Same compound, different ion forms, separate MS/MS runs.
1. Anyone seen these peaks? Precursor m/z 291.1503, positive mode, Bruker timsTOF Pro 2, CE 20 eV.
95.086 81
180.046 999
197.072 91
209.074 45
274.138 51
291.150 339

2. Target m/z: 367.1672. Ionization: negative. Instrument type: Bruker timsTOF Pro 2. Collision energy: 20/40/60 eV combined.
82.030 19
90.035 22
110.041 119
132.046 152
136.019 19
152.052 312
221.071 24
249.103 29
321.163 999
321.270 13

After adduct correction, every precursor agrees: 322.1692 from 291.1503 as [M+H-CH3OH]+, 322.1690 from 367.1672 as [M+HCOO]-.
1. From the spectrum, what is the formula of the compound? C17H23FN2O3
2. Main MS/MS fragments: from the [M+HCOO]- precursor, 321.163 C17H22FN2O3-, 152.052 C8H7FNO-, 132.046 C8H6NO-, 110.041 C6H5FN-
3. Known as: 5-acetamido-2-fluoro-N-(3-methoxy-2,2,3-trimethylcyclobutyl)benzamide
4. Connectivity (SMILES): COC1(C)CC(NC(=O)c2cc(NC(C)=O)ccc2F)C1(C)C
